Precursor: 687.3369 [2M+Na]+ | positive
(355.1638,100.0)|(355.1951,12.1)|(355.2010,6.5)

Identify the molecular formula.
C18H24N2O4
Which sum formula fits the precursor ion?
C36H48N4NaO8+
Fragment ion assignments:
355.1638 C18H24N2NaO4+
Total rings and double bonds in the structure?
8
Instrument:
Bruker timsTOF Pro 2
Energy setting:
20 eV
Collision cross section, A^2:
255.6
